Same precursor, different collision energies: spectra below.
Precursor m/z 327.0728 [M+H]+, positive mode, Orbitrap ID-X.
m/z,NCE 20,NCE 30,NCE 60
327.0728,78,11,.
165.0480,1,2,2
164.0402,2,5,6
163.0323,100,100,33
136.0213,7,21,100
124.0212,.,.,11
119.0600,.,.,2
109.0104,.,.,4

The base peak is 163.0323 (C8H7N2S+) when the collision energy is low and 136.0213 (C7H6NS+) when it is high.
1. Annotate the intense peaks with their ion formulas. 163.0323 C8H7N2S+; 136.0213 C7H6NS+
2. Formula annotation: C16H14N4S2
3. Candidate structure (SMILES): c1ccc2c(c1)N=C(NNC1=Nc3ccccc3SC1)CS2
